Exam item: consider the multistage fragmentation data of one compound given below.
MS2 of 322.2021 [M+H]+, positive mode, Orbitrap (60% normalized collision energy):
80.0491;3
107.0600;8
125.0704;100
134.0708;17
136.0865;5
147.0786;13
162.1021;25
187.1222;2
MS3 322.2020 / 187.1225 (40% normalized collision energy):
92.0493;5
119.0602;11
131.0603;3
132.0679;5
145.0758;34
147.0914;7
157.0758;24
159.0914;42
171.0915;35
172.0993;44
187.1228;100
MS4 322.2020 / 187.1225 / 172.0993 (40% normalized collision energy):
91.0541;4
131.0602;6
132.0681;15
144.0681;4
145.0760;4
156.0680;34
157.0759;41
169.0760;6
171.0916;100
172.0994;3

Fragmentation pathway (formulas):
C19H24N5+, minus C7H9N3 gives C12H15N2+, minus CH3 gives C11H12N2+
FORMULA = C19H23N5
SMILES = CCc1cnc(N2CC(n3c(C(C)C)nc4ccccc43)C2)nc1
